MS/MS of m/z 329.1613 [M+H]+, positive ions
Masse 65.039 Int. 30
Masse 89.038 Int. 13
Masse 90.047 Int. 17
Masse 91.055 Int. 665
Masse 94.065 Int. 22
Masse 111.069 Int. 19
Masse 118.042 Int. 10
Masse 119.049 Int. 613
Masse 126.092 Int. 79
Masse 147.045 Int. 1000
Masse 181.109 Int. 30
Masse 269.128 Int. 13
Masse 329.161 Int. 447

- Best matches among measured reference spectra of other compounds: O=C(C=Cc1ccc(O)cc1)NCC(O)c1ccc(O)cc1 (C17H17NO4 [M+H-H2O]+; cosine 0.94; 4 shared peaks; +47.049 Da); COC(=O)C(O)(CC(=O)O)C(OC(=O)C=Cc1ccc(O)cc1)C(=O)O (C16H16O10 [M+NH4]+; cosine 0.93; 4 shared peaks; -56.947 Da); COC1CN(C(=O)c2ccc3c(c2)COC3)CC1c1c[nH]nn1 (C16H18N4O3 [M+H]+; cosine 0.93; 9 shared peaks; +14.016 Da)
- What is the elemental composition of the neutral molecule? C17H20N4O3
- Substructure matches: amide; methoxy; benzene ring; pyrrolidine
- Structure, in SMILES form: COC1CN(C(=O)c2ccc3c(c2)COC3)CC1c1cn(C)nn1
- Instrument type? Bruker timsTOF Pro 2
- Collision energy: 20/40/60 eV combined
- CCS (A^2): 180.1
